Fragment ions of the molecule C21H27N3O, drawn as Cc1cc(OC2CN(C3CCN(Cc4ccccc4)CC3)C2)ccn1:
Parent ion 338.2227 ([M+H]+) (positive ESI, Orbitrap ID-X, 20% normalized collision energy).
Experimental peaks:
strong (>30%): 174.1276 229.1699 338.2225
medium (5-30%): 96.0806 146.0963 172.1120
weak (<5%): 91.0546 110.0962
